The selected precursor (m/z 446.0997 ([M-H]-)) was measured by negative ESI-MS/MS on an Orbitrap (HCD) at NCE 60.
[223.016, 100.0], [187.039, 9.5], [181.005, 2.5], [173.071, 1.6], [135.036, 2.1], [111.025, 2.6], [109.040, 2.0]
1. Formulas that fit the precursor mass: C12H22FN5O10S (-0.4 ppm), C22H15F2N7S (-1.8 ppm), C9H19F6N9OS2 (+2.6 ppm), C22H22ClNO7 (-3.4 ppm), C12H26Cl2F3N5O3S (-3.5 ppm); 144 CHNOPSFCl formulas within 5 ppm
2. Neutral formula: C22H22ClNO7
3. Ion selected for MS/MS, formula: C22H21ClNO7-
4. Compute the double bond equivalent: 12
5. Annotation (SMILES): O(CC(=O)Nc1cc(OC)c(OC)c(OC)c1)c1cc2oc(=O)c(C)c(C)c2cc1Cl
